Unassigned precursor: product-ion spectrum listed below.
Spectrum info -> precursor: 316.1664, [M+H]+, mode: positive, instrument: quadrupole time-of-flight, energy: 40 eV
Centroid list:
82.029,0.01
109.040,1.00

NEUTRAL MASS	315.1583
PRECURSOR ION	C17H22N3O3+
FRAGMENTS	109.040 C5H5N2O+
FORMULA	C17H21N3O3
RDBE	9
GROUPS	amide, methoxy, benzene ring, pyrazole
SMILES	COc1cc2c(cc1OC)CCN(C(=O)c1cnn(C)c1)CC2
